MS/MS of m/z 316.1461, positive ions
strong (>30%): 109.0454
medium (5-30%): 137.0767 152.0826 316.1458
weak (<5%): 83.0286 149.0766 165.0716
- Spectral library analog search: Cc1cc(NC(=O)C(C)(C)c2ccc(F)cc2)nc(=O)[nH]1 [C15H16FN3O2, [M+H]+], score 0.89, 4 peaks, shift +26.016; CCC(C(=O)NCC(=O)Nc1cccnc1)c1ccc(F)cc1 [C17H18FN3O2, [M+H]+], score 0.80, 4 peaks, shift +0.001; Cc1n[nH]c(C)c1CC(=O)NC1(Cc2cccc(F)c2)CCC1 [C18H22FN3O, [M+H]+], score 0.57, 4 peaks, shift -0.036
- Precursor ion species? [M+H]+
- Formula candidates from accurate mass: C17H18FN3O2 (+1.6 ppm), C15H23FNO3P (-3.6 ppm), C12H19ClFN7 (+4.4 ppm); 34 CHNOPSFCl formulas within 10 ppm
- Molecular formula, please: C17H18FN3O2
- Which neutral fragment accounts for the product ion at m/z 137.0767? C8H9N3O2
- Substructure-indicative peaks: 109.0454 = fluorobenzyl
- Functional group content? benzene ring; aryl fluoride
- SMILES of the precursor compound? CCCc1nc(-c2noc(C(C)Cc3cccc(F)c3)n2)co1
- Instrument: Bruker timsTOF Pro 2
- Collision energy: stepped 20/40/60 eV
- Collision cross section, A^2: 174.3
